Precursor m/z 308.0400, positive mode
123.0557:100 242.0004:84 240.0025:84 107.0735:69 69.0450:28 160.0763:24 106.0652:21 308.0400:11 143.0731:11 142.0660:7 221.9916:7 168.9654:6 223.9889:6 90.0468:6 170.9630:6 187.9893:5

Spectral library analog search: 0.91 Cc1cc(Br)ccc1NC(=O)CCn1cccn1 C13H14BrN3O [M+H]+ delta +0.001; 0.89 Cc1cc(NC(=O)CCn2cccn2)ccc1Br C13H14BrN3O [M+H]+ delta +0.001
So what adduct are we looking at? [M+H]+
What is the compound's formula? C13H14BrN3O
Annotated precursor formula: C13H15BrN3O+
Detected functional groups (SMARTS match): amide; benzene ring; pyrazole; aryl bromide
Structural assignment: Cc1ccc(Br)cc1NC(=O)CCn1cccn1
MS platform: Bruker timsTOF Pro 2
CE: stepped 20/40/60 eV
CCS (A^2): 163.3
